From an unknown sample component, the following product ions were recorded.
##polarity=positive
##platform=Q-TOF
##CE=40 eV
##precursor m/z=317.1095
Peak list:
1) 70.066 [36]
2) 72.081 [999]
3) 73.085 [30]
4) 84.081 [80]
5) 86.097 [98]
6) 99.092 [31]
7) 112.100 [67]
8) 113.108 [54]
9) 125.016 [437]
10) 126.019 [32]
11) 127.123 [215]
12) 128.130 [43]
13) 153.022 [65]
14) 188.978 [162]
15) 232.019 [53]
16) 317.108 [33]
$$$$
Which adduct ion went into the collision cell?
[M+H]+
Indicative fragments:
125.016 = chlorobenzyl
What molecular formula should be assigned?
C14H21ClN2O2S
rdbe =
5
Substructures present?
tertiary amine, sulfonamide, benzene ring, piperazine, aryl chloride
Structure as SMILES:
Cc1ccc(S(=O)(=O)N2CCN(C)C(C)C2C)cc1Cl
